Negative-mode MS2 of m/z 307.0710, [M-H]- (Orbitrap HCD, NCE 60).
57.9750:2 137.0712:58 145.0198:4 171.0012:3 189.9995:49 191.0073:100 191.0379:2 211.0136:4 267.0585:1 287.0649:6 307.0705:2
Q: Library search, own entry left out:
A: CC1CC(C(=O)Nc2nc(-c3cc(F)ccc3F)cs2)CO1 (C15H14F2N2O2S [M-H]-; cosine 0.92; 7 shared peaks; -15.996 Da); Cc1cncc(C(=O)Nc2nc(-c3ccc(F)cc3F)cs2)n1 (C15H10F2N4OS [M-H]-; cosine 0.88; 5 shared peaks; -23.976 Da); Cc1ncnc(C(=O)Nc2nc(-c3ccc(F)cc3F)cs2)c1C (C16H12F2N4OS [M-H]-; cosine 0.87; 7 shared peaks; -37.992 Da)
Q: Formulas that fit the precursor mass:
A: C18H13FN2S (-0.2 ppm), C15H14F2N2OS (-3.9 ppm), C13H8N8O2 (+4.1 ppm); 34 CHNOPSFCl formulas within 5 ppm
Q: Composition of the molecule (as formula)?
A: C15H14F2N2OS
Q: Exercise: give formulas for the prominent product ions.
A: 287.0649 C15H12FN2OS-, 211.0136 C9H5F2N2S-, 189.9995 C9H3FN2S-, 171.0012 C9H3N2S-
Q: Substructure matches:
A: amide, benzene ring, thiazole, aryl fluoride
Q: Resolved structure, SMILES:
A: O=C(Nc1nc(-c2ccc(F)cc2F)cs1)C1CCCC1
